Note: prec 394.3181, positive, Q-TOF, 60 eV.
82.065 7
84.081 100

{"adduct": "[M+H]+", "formula": "C21H39N5O2", "smiles": "CN1CCCC1C(=O)N1CCN(C(=O)NCC2(N(C)C)CCCCCC2)CC1"}
